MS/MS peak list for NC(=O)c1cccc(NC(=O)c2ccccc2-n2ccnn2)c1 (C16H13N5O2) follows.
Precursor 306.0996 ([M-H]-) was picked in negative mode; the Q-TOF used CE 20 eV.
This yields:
116.050:10 131.039:3 135.056:60 159.056:100 161.035:6 235.089:6 264.082:18 278.093:31 306.098:44
Collision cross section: 173.5
